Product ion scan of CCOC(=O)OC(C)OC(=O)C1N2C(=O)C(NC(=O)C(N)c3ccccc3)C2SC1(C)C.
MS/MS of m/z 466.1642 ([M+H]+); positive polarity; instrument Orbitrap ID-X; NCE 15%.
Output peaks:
strong (>30%): 276.0910 186.0587 232.0644 160.0428
medium (5-30%): 202.0979 106.0650 114.0373 188.0744 174.0552 304.1134
